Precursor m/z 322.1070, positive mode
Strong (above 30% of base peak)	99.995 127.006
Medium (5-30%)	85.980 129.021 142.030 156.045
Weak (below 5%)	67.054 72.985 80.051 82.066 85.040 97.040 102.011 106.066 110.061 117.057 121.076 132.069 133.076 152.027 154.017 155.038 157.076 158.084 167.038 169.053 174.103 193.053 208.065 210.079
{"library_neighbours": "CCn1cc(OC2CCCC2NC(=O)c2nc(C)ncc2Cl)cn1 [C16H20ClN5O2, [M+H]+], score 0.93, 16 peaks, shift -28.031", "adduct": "[M+H]+", "formula": "C14H16ClN5O2", "fragments": "174.103 C10H12N3+, 129.021 C5H6ClN2+, 127.006 C5H4ClN2+", "smiles": "Cc1ncc(Cl)c(C(=O)NC2CCCC2Oc2cn[nH]c2)n1", "name": "5-chloro-2-methyl-N-[(1S,2R)-2-(1H-pyrazol-4-yloxy)cyclopentyl]pyrimidine-4-carboxamide", "instrument": "Bruker timsTOF Pro 2", "collision_energy": "60 eV", "ccs": "171.9"}
